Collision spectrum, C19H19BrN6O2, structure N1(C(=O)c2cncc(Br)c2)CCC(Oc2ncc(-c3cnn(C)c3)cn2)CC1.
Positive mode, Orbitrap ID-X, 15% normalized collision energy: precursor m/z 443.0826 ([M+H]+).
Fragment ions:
# mass/charge,rel_int,ion
177.0771,100,C8H9N4O+
183.9398,3,C6H3BrNO+
264.9972,5,C11H10BrN2O+
267.0129,89,C11H12BrN2O+
443.0823,13,C19H20BrN6O2+
